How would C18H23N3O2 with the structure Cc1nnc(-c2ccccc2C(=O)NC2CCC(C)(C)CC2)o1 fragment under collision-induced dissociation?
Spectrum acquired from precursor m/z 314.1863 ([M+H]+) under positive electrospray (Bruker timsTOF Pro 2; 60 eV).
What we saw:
strong (>30%): 90.0343 [C6H4N+] 105.0339 [C7H5O+] 130.0304 [C8H4NO+]
medium (5-30%): 146.0242 102.0341 [C7H4N+] 187.0509 [C10H7N2O2+] 160.0399 77.0389 [C6H5+]
